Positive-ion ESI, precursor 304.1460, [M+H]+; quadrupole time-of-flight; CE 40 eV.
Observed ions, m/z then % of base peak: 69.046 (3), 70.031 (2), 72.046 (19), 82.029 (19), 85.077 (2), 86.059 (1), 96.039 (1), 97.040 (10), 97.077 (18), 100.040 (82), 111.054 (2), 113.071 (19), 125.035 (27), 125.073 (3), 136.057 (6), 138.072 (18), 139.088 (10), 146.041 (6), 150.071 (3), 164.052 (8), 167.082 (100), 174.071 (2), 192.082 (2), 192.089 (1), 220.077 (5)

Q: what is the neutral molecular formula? C16H18FN3O2. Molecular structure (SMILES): CC(C)c1nnc(CCC(=O)N2CCc3cc(F)ccc32)o1.
